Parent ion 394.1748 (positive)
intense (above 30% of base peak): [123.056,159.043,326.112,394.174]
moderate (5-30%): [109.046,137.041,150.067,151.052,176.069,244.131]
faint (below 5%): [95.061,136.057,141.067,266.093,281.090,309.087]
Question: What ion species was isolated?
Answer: [M+H]+
Question: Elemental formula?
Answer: C20H22F3N3O2
Question: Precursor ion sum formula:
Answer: C20H23F3N3O2+
Question: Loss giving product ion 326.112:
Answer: C5H8
Question: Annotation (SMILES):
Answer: Cc1nc(C(=O)N(Cc2ccccc2C(F)(F)F)C2CCCC2)c(=O)[nH]c1C
Question: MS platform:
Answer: Bruker timsTOF Pro 2
Question: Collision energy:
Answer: stepped 20/40/60 eV
Question: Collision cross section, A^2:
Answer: 186.0
